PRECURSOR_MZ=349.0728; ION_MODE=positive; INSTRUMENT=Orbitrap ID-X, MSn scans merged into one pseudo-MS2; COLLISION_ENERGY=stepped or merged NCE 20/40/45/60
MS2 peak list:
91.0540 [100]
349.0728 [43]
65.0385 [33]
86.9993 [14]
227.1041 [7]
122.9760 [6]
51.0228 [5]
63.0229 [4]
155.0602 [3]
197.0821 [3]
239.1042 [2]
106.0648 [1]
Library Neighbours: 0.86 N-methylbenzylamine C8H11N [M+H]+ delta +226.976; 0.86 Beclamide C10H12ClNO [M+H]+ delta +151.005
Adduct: [M+H]+
Formula: C15H14Cl2N6
Rdbe: 11
Smiles: ClC1(Cl)CC1CNc1ncnc2c1nnn2Cc1ccccc1
